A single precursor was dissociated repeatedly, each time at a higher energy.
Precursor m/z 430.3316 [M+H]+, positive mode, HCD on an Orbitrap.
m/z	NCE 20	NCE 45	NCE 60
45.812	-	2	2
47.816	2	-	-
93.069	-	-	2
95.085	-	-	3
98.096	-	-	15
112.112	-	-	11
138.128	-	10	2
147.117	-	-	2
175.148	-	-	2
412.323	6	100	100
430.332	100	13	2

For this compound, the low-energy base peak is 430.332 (C27H44NO3+) and the high-energy base peak is 412.323 (C27H42NO2+).
fragments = 412.323 C27H42NO2+, 112.112 C7H14N+, 98.096 C6H12N+
formula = C27H43NO3
smiles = CC1CCC2N(C1)CC1C3CC4C(CC(=O)C5CC(O)CCC54C)C3CCC1C2(C)O
